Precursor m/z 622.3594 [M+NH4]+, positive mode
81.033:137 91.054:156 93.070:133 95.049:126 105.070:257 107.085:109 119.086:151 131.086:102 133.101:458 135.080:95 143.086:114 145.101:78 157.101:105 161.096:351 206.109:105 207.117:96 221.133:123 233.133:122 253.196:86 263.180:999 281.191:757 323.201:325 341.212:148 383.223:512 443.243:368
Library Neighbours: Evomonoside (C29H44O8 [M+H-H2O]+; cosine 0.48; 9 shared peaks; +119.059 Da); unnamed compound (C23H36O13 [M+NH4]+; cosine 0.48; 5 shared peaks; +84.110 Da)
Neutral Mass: 604.3247
Candidate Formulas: C33H48O10 (+1.4 ppm), C31H50F2O7S (+1.7 ppm), C31H53FO6S2 (-2.0 ppm), C27H55ClFN2O5PS (+2.3 ppm), C25H49N8O5PS (-4.7 ppm); 187 CHNOPSFCl formulas within 5 ppm
Formula: C33H48O10
Fragments: 443.243 C26H35O6+, 383.223 C24H31O4+, 161.096 C11H13O+, 133.101 C10H13+, 105.070 C8H9+
Class: Lipids and lipid-like molecules > Prenol lipids > Diterpenoids
Smiles: C=C1C(OC(C)=O)CCC2(C)C(OC(C)=O)C(OC(C)=O)C3=C(C)CC(OC(=O)C(C)CC)C(C(OC(C)=O)C12)C3(C)C
Reported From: Taxus wallichiana
Instrument: Orbitrap ID-X
Collision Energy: stepped or merged NCE 15/20/60
